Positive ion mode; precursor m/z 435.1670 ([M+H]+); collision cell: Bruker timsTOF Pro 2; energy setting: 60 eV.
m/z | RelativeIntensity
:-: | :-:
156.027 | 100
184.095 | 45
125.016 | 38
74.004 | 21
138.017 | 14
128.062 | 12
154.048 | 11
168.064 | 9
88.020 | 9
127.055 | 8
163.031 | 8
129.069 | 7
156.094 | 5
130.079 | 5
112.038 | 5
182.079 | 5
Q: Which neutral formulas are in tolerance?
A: C24H18N8O (-1.5 ppm), C26H21F3N2O (-2.0 ppm), C20H26ClF3N2O3 (+3.0 ppm), C11H28ClFN10OS2 (+8.2 ppm), C15H22F3N8O2P (+9.6 ppm); 208 CHNOPSFCl formulas within 10 ppm
Q: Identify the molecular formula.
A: C20H26ClF3N2O3
Q: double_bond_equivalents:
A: 7
Q: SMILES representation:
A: CC1(C)CN(C(=O)NCC2(c3cccc(Cl)c3)CCOCC2)CC(C(F)(F)F)O1
